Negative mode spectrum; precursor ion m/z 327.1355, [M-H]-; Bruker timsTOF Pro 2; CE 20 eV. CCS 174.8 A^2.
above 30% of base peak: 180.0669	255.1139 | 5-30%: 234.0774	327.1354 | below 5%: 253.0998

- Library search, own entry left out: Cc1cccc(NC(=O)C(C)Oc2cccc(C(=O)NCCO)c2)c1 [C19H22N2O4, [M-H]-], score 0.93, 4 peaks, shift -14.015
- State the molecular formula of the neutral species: C18H20N2O4
- Single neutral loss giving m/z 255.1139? C3H4O2
- rdbe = 10
- Structure, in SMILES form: CC(Oc1cccc(C(=O)NCCO)c1)C(=O)Nc1ccccc1
